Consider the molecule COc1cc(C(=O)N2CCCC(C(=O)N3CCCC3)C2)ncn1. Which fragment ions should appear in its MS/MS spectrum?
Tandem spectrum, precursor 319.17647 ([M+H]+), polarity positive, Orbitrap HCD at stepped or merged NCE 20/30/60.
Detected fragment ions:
above 30% of base peak: 319.17630 / 248.10291. 5-30%: 109.03927 / 42.03368 / 166.08374 / 72.08055 / 155.04479.
